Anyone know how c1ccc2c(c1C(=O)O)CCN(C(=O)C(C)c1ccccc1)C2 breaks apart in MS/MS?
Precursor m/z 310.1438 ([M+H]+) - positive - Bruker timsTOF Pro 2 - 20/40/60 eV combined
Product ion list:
[77.0391=5 | 79.0545=4 | 91.0548=5 | 103.0547=6 | 105.0703=41 | 115.0549=11 | 117.0705=11 | 160.0764=4 | 161.0609=6 | 176.0715=2 | 178.0870=8 | 292.1339=7 | 310.1444=100]
CCS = 174.0
